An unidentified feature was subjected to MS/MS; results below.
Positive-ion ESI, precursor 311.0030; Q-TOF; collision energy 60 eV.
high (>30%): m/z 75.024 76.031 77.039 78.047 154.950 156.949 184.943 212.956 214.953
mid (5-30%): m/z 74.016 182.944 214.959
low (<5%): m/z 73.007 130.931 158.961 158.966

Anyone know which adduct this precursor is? [M+H]+
Empirical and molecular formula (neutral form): C12H11BrN2O3
Annotated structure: C#CCNC(=O)NCc1cc(Br)c2c(c1)OCO2
